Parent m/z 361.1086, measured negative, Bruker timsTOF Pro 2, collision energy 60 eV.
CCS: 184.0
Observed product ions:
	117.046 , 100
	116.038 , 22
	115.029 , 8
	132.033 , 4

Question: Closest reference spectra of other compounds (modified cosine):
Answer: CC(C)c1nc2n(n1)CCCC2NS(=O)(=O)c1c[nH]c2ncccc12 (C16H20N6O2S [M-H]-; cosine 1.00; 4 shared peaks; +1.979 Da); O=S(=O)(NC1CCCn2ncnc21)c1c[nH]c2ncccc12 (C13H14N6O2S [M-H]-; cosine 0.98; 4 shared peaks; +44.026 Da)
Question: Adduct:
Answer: [M-H]-
Question: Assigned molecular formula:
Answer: C15H18N6O3S
Question: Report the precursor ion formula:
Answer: C15H17N6O3S-
Question: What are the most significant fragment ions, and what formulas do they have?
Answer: 117.046 C7H5N2-, 116.038 C7H4N2-, 115.029 C7H3N2-
Question: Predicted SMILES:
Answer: COCc1nc2n(n1)CCCC2NS(=O)(=O)c1c[nH]c2ncccc12
Question: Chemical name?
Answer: N-[2-(methoxymethyl)-5H,6H,7H,8H-[1,2,4]triazolo[1,5-a]pyridin-8-yl]-1H-pyrrolo[2,3-b]pyridine-3-sulfonamide
